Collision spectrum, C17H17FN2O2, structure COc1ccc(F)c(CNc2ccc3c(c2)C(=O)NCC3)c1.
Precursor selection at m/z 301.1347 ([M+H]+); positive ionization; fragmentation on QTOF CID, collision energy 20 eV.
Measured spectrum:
139.0558: 94
161.0715: 5
175.0869: 14
258.1292: 21
281.1295: 7
301.1356: 100
